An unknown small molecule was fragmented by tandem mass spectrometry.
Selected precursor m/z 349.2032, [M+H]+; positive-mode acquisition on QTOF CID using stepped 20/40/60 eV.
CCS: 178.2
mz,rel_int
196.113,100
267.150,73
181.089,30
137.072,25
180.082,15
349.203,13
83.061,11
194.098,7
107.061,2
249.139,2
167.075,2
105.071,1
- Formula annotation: C21H24N4O
- Translate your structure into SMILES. Cc1ccc(CC(NC(=O)CCn2cc(C)cn2)c2ccccn2)cc1
